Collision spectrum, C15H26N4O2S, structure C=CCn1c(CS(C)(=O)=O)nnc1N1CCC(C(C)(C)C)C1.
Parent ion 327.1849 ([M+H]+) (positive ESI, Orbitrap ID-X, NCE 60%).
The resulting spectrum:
strong (>30%): 191.130
medium (5-30%): 69.045 122.072 126.128 149.083 150.090 151.098 153.139 163.098 207.161 247.192
weak (<5%): 57.070 70.065 95.061 167.093 205.145
